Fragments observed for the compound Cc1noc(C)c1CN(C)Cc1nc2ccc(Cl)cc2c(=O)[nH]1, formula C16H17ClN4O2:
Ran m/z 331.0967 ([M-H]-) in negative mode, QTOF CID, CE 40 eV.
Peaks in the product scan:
222.0443 <100.0%>
192.0096 <23.6%>
179.0022 <15.5%>
193.0171 <13.0%>
220.0289 <6.3%>
149.9988 <3.2%>
207.0198 <2.4%>
CCS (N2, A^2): 176.9
